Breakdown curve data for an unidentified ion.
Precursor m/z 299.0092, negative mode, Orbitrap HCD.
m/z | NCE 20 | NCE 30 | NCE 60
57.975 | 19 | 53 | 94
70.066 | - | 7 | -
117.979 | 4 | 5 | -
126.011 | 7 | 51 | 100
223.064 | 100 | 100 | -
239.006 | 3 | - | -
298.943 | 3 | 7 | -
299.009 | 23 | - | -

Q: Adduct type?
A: [M-H]-
Q: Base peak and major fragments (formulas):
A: 57.975 CNS-
Q: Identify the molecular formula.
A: C12H13ClN2OS2
Q: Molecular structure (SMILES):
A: O=C(CCSC1=NCCS1)Nc1ccccc1Cl
Q: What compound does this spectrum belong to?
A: N-(2-chlorophenyl)-3-(4,5-dihydro-1,3-thiazol-2-ylsulfanyl)propanamide
